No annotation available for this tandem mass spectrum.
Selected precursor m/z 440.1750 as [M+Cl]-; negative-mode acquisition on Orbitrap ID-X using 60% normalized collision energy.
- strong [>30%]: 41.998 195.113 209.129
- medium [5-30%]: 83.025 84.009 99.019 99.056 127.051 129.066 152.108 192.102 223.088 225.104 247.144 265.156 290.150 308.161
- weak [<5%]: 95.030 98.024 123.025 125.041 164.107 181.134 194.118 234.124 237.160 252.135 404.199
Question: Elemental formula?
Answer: C21H28FN3O4
Question: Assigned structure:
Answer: CC1CC(C)CC2(C1)NC(=O)N(CC(=O)NC(C)C(O)c1ccc(F)cc1)C2=O
